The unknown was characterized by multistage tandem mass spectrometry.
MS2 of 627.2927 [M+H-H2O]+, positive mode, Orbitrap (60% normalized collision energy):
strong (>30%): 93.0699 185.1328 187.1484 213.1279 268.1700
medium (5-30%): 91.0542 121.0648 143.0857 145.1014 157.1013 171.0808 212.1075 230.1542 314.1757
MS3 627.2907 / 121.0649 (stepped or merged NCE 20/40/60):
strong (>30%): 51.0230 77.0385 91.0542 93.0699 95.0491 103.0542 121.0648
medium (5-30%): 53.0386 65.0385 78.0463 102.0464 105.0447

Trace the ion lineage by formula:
C33H43N2O10+, minus C25H34N2O9 gives C8H9O+
{"formula": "C33H44N2O11", "class": "Organic acids and derivatives > Carboxylic acids and derivatives > Pentacarboxylic acids and derivatives", "smiles": "CC=CC=CC=CC(=O)OC1C(NC(CCC(=O)O)C(=O)O)C2=C(C(=O)N(C(CCC(=O)O)C(=O)O)C2)C2(C)CCCC(C)(C)C12"}
